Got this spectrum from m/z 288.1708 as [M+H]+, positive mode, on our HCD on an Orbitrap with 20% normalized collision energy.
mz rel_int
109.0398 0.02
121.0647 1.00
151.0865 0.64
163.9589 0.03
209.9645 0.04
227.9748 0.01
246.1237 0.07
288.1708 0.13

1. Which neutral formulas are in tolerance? C8H23ClFN7O (-0.5 ppm), C16H21N3O2 (+0.5 ppm), C9H21N9S (-1.9 ppm); 8 CHNOPSFCl formulas within 5 ppm
2. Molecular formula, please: C16H21N3O2
3. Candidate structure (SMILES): COc1ccc(CNC(=O)c2cnn(C(C)C)c2C)cc1
